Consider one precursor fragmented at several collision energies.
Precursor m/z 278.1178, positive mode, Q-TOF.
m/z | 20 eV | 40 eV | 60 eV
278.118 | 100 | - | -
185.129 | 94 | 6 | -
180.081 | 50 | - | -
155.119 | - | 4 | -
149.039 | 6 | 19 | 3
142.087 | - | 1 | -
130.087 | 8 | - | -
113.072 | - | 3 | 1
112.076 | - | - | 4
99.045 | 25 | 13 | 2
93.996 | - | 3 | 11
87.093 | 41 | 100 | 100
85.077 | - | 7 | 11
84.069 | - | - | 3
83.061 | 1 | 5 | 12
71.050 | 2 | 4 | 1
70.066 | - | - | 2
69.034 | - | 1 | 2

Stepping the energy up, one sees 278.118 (C10H20N3O4S+) lose its lead to 87.093 (C4H11N2+).
Question: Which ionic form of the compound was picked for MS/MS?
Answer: [M+H]+
Question: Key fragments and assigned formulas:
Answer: 185.129 C9H17N2O2+; 180.081 C5H14N3O2S+; 149.039 C4H9N2O2S+; 99.045 C5H7O2+; 93.996 CH4NO2S+; 87.093 C4H11N2+; 85.077 C4H9N2+; 83.061 C4H7N2+
Question: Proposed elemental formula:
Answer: C10H19N3O4S
Question: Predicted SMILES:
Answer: N1(C(=O)C2CCOC2)CCN(S(=O)(=O)NC)CC1
Question: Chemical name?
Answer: N-methyl-4-(oxolane-3-carbonyl)piperazine-1-sulfonamide
